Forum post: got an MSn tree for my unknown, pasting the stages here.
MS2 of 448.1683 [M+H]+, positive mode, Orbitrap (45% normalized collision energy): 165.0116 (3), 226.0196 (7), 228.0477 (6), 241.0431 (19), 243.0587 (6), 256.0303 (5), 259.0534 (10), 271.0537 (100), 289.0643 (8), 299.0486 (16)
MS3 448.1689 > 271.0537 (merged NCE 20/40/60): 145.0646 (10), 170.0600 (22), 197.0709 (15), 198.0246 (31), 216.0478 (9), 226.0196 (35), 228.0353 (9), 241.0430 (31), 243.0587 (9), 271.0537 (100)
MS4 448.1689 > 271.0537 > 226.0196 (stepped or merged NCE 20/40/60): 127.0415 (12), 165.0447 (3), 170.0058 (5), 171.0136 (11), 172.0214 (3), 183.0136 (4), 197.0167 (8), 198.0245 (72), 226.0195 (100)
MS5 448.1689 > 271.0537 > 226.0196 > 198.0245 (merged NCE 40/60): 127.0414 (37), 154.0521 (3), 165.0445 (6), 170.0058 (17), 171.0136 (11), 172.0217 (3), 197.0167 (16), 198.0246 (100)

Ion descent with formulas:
C25H26N3O3S+ -(C11H15NO)-> C14H11N2O2S+ -(C2H5O)-> C12H6N2OS+ -(CO)-> C11H6N2S+
{"formula": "C25H25N3O3S", "smiles": "CCc1cccc(CC)c1NC(=O)Cn1cnc2scc(-c3ccc(OC)cc3)c2c1=O", "name": "N-(2,6-diethylphenyl)-2-(5-(4-methoxyphenyl)-4-oxothieno[2,3-d]pyrimidin-3(4H)-yl)acetamide"}
